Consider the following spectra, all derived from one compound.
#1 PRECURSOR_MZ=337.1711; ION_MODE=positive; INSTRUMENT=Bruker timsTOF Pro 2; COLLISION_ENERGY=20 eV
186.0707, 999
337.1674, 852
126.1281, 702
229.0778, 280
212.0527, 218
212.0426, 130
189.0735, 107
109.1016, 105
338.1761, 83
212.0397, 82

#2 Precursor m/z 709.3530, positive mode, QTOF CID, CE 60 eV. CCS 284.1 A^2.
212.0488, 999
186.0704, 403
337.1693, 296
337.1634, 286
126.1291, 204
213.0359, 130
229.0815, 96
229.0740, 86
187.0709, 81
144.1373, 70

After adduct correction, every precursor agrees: 354.1744 from 337.1711 as [M+H-H2O]+, 354.1729 from 709.3530 as [2M+H]+.
1. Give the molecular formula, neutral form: C16H26N4O3S
2. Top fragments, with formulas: from the [2M+H]+ precursor, 337.1693 C16H25N4O2S+; 212.0488 C8H10N3O2S+; 186.0704 C7H12N3OS+; 144.1373 C8H18NO+; 126.1291 C8H16N+
3. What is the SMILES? O=C(NCC1(O)CCCCCC1)Nc1nnc(C2CCOCC2)s1
